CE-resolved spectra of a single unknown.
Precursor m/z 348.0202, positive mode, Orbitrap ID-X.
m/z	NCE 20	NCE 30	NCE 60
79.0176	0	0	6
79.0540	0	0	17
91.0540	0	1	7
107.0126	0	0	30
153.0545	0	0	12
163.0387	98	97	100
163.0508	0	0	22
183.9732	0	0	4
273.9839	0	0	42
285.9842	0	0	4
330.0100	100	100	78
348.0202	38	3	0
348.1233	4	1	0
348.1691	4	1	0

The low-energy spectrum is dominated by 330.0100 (C15H9ClN3O2S+), the high-energy spectrum by 163.0387 (C9H7O3+).
1. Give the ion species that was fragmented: [M+H]+
2. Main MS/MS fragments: 330.0100 C15H9ClN3O2S+, 273.9839 C12H5ClN3OS+, 163.0387 C9H7O3+, 107.0126 C6H3O2+, 79.0540 C6H7+
3. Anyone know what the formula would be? C15H10ClN3O3S
4. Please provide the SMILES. O=C(Nc1c(Cl)ccc2nsnc12)c1ccc2c(c1)OCCO2
